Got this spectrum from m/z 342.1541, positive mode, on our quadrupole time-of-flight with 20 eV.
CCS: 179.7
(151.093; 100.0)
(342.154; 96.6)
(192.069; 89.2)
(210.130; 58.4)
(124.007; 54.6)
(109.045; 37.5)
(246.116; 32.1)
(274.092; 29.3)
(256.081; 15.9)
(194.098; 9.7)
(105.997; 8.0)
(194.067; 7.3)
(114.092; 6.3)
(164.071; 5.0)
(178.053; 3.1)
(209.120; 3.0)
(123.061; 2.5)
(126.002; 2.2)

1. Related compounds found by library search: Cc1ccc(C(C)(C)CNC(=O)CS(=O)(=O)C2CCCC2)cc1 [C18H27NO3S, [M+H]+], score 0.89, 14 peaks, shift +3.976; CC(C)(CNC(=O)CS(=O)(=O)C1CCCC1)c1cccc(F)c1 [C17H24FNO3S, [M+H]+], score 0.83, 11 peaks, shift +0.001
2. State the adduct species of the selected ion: [M+H]+
3. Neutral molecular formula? C17H24FNO3S
4. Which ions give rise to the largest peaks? 210.130 C12H17FNO+, 192.069 C7H14NO3S+, 151.093 C10H12F+
5. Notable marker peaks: 109.045 = fluorobenzyl
6. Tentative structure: CC(C)(CNC(=O)CS(=O)(=O)C1CCCC1)c1ccc(F)cc1
7. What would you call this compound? 2-(cyclopentanesulfonyl)-N-[2-(4-fluorophenyl)-2-methylpropyl]acetamide
